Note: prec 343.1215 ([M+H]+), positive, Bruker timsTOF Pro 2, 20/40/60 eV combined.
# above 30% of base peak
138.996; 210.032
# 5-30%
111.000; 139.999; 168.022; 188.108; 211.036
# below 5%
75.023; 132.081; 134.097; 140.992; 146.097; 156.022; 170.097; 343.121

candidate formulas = C19H19ClN2O2 (+2.1 ppm), C12H21F3N4S2 (-5.1 ppm), C14H25ClFO4P (-6.1 ppm); 78 CHNOPSFCl formulas within 10 ppm
formula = C19H19ClN2O2
smiles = O=C(CCNC(=O)c1ccccc1Cl)Nc1ccc2c(c1)CCC2
